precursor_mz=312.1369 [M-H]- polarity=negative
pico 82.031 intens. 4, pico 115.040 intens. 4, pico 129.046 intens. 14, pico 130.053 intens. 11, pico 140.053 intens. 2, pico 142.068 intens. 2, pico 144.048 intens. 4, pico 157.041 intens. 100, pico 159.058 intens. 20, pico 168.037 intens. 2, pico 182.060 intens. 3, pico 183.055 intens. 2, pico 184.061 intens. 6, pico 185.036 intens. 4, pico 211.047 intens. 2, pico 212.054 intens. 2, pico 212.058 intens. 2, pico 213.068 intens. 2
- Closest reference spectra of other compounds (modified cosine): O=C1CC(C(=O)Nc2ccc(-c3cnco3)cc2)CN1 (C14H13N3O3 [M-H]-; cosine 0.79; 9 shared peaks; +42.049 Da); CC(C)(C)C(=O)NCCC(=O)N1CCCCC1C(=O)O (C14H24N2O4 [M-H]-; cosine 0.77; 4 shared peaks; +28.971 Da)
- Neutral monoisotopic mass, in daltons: 313.1426
- What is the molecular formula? C17H19N3O3
- Any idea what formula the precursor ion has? C17H18N3O3-
- In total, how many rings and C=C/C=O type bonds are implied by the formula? 10
- Elucidated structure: CC(C)N1CC(C(=O)Nc2ccc(-c3cnco3)cc2)CC1=O
- What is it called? N-[4-(1,3-oxazol-5-yl)phenyl]-5-oxo-1-(propan-2-yl)pyrrolidine-3-carboxamide
- Which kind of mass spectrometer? Bruker timsTOF Pro 2
- Energy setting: 60 eV
- CCS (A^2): 192.9
